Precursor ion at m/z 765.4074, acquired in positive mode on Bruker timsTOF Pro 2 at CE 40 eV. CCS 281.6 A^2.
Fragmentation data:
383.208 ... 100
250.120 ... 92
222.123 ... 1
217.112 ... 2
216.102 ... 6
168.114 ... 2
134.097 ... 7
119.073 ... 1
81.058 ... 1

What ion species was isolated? [2M+H]+. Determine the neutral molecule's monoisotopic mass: 382.2005. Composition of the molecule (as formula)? C21H26N4O3. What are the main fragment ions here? 383.208 C21H27N4O3+, 250.120 C12H16N3O3+, 134.097 C9H12N+. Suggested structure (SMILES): CCc1ccccc1N1CC(C(=O)Nc2cc(C3CCOCC3)[nH]n2)CC1=O.
